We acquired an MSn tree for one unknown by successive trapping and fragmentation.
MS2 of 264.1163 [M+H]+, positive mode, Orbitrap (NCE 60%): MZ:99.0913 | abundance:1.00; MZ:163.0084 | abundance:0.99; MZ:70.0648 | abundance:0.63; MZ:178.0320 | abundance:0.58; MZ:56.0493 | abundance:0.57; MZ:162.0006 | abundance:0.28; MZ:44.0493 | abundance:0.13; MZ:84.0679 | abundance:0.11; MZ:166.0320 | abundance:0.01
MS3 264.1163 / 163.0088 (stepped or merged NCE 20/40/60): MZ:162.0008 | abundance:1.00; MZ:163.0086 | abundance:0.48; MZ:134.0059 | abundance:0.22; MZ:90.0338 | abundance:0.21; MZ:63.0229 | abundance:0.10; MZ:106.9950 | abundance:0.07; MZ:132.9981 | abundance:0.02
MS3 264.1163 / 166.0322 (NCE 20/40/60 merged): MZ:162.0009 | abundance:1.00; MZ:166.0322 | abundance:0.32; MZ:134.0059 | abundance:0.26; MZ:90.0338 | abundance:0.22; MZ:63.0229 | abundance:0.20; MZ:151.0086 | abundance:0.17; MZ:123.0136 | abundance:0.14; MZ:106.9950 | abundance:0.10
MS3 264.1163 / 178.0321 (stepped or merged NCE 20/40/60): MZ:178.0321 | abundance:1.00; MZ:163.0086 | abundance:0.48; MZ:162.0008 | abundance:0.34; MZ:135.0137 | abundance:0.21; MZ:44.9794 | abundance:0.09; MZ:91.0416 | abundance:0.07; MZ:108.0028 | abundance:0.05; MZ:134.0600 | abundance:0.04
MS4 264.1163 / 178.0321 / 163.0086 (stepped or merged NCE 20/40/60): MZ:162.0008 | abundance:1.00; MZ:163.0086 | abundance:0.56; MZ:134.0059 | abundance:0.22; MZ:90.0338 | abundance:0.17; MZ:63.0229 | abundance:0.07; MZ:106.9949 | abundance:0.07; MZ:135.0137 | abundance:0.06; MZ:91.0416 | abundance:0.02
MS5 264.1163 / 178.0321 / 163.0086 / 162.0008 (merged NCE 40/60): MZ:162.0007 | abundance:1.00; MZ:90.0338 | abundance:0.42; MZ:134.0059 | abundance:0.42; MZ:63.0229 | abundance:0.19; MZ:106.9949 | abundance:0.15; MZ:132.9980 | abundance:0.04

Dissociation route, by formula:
C13H18N3OS+, minus C5H13N2 gives C8H5NOS+
C13H18N3OS+, minus C5H10N2 gives C8H8NOS+
C13H18N3OS+, minus C4H10N2 gives C9H8NOS+, minus CH3 gives C8H5NOS+, minus H gives C8H4NOS+
Deduce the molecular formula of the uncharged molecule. C13H17N3OS. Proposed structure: COc1ccc2nc(CN3CCNCC3)sc2c1.
